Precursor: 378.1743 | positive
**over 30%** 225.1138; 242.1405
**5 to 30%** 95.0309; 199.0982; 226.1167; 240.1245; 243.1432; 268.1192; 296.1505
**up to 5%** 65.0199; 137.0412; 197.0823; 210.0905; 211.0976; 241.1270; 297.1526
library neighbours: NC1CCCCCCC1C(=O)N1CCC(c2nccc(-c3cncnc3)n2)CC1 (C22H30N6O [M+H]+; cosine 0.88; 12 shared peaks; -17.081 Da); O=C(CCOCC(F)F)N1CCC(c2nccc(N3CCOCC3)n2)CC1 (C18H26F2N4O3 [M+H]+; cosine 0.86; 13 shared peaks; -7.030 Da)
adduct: [M+H]+
neutral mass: 377.1663
formula: C18H21F2N5O2
fragments: 296.1505 C16H18N5O+; 242.1405 C13H16N5+; 240.1245 C13H14N5+; 225.1138 C13H13N4+; 95.0309 C3H5F2O+
rdbe: 10
smiles: O=C(CCOCC(F)F)N1CCC(c2nccc(-c3cncnc3)n2)CC1
instrument: Bruker timsTOF Pro 2
collision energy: 40 eV
ccs: 192.9
